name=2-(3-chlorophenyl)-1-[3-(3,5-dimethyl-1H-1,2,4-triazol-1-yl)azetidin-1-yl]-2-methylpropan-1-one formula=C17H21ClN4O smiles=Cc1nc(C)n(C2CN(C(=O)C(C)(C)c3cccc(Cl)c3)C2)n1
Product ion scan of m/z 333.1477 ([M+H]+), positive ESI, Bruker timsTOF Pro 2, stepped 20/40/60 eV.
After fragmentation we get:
picco 98.072: 17 = C4H8N3+
picco 125.016: 52 = C7H6Cl+
picco 153.047: 73 = C9H10Cl+
picco 154.098: 3
picco 333.149: 100 = C17H22ClN4O+
